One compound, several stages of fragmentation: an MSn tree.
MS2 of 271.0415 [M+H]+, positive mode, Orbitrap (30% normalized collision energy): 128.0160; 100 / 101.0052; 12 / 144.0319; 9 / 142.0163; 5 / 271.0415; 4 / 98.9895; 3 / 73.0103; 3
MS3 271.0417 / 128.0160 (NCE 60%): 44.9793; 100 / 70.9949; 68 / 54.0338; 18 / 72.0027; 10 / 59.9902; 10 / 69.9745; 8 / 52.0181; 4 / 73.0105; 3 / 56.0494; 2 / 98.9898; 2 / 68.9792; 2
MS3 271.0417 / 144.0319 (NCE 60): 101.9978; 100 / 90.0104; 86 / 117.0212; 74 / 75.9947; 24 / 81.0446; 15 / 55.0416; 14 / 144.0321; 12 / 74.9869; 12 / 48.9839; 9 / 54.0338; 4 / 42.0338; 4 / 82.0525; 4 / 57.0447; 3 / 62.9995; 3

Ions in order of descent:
C10H12ClN4OS+, minus C5H6ClN3 gives C5H6NOS+
C10H12ClN4OS+, minus C5H5NOS gives C5H7ClN3+
1. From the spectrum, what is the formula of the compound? C10H11ClN4OS
2. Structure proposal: COc1nscc1CN(C)c1ncncc1Cl
